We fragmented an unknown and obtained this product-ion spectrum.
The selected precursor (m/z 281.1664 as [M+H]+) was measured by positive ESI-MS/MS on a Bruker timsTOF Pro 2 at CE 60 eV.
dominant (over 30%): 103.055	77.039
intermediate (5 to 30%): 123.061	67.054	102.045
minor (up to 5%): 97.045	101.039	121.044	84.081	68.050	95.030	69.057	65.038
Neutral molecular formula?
C15H21FN2O2
Please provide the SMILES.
COC1CC(CNC(=O)NC(C)c2ccc(F)cc2)C1
